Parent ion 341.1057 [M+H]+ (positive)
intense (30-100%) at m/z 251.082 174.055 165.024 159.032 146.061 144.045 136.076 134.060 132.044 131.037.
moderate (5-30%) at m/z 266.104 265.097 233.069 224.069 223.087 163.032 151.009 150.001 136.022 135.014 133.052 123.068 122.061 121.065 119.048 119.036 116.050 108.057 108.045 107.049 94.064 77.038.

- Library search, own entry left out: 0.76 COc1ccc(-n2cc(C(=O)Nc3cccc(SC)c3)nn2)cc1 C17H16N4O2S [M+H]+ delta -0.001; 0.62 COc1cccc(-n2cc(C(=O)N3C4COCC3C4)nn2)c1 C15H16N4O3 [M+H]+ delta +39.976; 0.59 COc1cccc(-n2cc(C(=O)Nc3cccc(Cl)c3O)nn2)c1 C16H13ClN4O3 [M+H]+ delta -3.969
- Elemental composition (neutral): C17H16N4O2S
- Formula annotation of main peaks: 136.022 C7H6NS+, 122.061 C7H8NO+, 77.038 C6H5+
- Predicted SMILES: COc1ccc(-n2cc(C(=O)Nc3ccccc3SC)nn2)cc1
- Instrument: Bruker timsTOF Pro 2
- Energy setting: 40 eV
- Collision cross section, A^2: 180.8
